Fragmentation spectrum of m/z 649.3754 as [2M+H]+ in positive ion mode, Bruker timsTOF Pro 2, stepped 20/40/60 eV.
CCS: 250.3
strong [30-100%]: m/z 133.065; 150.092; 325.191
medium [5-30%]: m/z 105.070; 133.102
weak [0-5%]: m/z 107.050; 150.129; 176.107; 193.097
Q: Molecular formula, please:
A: C20H24N2O2
Q: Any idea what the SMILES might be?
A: Cc1ccccc1CC(C)NC(=O)NCC1COc2ccccc21
